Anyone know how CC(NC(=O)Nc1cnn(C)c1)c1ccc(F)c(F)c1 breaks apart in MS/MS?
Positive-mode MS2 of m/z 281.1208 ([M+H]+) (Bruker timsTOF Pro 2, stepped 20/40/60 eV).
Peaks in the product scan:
+++ (over 30%): 124.0513 [C5H6N3O+] | ++ (5 to 30%): 281.1214 [C13H15F2N4O+] / 141.0519 [C8H7F2+] / 101.0392 / 81.0450 [C4H5N2+] / 141.0778 [C5H9N4O+] / 69.0450 [C3H5N2+] | + (up to 5%): 121.0457 / 96.0561 [C4H6N3+] / 82.0525 [C4H6N2+] / 97.0403 / 98.0720 [C4H8N3+] / 107.0248 [C5H3N2O+] / 91.0549
CCS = 168.8
